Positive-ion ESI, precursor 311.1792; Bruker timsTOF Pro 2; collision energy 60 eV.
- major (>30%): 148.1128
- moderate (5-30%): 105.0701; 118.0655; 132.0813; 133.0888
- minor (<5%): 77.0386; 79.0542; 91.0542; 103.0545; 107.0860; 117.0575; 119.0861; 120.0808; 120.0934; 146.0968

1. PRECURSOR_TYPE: [M+H]+
2. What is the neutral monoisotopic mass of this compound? 310.1715
3. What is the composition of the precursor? C16H27N2O2S+
4. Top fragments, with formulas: 148.1128 C10H14N+; 133.0888 C9H11N+; 132.0813 C9H10N+
5. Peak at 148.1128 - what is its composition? C10H14N+
6. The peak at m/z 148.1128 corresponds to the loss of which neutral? C6H13NO2S
7. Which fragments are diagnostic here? 77.0386 = phenyl
8. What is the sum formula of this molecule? C16H26N2O2S
9. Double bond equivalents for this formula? 5
10. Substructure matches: aniline nitrogen, sulfonamide, benzene ring, piperazine
11. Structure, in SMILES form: c1cc(C)c(C)c(N2CCN(S(=O)(=O)CCCC)CC2)c1
12. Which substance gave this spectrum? 1-(butane-1-sulfonyl)-4-(2,3-dimethylphenyl)piperazine
